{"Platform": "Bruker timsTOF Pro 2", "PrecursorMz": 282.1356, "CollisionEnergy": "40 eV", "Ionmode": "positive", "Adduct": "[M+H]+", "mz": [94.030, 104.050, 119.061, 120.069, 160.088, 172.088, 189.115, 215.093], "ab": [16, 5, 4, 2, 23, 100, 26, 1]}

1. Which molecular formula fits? C15H15N5O
2. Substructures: amide; benzene ring
3. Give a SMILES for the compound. O=C(NCCc1nc(-c2ccccc2)n[nH]1)c1ccc[nH]1
